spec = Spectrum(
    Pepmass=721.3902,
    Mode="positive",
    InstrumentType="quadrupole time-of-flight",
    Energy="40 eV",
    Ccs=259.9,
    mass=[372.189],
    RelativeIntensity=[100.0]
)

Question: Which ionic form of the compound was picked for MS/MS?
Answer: [2M+Na]+
Question: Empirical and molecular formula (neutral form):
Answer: C18H27N3O4
Question: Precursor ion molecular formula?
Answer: C36H54N6NaO8+
Question: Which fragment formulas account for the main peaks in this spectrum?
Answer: 372.189 C18H27N3NaO4+
